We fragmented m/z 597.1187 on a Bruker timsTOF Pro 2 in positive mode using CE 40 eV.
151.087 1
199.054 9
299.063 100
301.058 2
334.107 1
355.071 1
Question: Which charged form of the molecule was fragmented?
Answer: [2M+H]+
Question: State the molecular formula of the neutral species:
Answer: C11H14N4O2S2
Question: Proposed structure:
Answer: CC1CCCc2nc(S(=O)(=O)Nc3nccs3)cn21
Question: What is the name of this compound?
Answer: 5-methyl-N-(1,3-thiazol-2-yl)-5H,6H,7H,8H-imidazo[1,2-a]pyridine-2-sulfonamide
